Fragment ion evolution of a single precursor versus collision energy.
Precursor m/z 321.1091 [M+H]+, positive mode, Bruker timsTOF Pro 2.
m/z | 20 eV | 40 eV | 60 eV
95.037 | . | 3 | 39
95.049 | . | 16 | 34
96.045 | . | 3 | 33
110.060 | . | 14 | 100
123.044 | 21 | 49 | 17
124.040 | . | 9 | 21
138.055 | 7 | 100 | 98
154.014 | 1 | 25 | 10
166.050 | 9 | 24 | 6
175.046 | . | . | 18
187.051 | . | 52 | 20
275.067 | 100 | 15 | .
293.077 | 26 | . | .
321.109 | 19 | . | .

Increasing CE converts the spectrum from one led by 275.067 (C13H11N2O5+) to one led by 110.060 (C6H8NO+).
Determine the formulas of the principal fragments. 293.077 C13H13N2O6+; 275.067 C13H11N2O5+; 187.051 C10H7N2O2+; 166.050 C8H8NO3+; 154.014 C6H4NO4+; 138.055 C7H8NO2+; 123.044 C7H7O2+; 110.060 C6H8NO+. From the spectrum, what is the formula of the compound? C15H16N2O6. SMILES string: COc1ccc(OCC)c(NC(=O)c2cc(C(=O)OC)on2)c1.
